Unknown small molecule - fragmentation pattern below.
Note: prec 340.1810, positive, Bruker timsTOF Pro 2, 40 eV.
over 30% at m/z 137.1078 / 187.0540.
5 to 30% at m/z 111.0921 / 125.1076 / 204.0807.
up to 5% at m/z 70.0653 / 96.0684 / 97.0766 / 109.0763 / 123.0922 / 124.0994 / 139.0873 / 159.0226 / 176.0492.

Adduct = [M+H]+
Formula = C15H25N5O2S
Smiles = CCn1nc(C)c(S(=O)(=O)NC(C)c2c(C)nn(C)c2C)c1C
